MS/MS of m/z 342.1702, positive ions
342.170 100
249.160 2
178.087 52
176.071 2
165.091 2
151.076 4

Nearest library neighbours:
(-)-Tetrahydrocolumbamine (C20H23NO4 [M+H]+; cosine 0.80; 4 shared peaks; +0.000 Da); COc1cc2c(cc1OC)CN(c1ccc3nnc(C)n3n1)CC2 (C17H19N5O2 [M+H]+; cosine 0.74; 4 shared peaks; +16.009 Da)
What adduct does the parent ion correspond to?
[M+H]+
What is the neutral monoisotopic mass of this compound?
341.1627
Deduce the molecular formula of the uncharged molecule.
C20H23NO4
Identify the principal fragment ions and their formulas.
178.087 C10H12NO2+, 151.076 C9H11O2+
Which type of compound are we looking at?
Protoberberine alkaloids and derivatives
Top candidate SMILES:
COc1cc2c(cc1O)CCN1Cc3c(ccc(OC)c3OC)CC21
Common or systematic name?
(+)-Corypalmine
MS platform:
Orbitrap ID-X
Energy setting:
20% (normalized)
